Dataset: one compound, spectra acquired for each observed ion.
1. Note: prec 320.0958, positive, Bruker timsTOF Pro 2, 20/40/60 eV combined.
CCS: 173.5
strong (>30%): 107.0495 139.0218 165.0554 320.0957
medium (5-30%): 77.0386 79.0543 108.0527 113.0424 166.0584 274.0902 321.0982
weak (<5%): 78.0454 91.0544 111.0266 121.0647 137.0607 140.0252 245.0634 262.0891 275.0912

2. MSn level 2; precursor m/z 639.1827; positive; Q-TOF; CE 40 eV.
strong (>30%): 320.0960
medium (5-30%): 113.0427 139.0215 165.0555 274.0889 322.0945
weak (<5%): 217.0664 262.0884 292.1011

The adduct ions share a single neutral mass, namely 319.0885 from 320.0958 as [M+H]+; 319.0877 from 639.1827 as [2M+H]+.
1. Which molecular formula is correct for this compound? C16H17NO4S
2. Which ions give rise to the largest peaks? from the [2M+H]+ precursor, 320.0960 C16H18NO4S+; 274.0889 C15H16NO2S+; 165.0555 C9H9O3+; 139.0215 C7H7OS+; 113.0427 C6H9S+
3. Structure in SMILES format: C(NC(=O)c1csc(C)c1C)c1cccc(OCC(=O)O)c1
4. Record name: 2-(3-{[(4,5-dimethylthiophen-3-yl)formamido]methyl}phenoxy)acetic acid
